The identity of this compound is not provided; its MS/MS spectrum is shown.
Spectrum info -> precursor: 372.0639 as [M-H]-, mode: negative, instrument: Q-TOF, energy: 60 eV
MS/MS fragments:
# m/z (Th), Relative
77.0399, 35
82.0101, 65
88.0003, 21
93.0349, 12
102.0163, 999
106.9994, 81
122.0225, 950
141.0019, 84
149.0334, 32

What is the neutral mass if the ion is [M-H]-? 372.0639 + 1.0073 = 373.0712 Da.
Even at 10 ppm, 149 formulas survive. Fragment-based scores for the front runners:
C13H8F5N7O +0.3 ppm, 100%
C15H14F3N3O3S +1.0 ppm, 100%
C15H12ClF4N5 -1.5 ppm, 100%
Same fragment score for C15H14F3N3O3S and C13H8F5N7O; reported formula C15H14F3N3O3S (error +1.0 ppm, RDBE 9).
Reading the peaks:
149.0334 C5H4F3N2-, loss of C10H9NO3S
141.0019 C6H5O2S-, loss of C9H8F3N3O
77.0399 C6H5-, loss of C9H8F3N3O3S
Rough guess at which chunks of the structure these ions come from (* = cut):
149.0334 *c1c(C(F)(F)F)cnn1C
141.0019 *c1ccccc1S(*)(=O)=O
77.0399 *c1ccccc1*
Formula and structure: C15H14F3N3O3S; FC(F)(F)c1cnn(C)c1C(=O)NC1CCS(=O)(=O)c2ccccc21
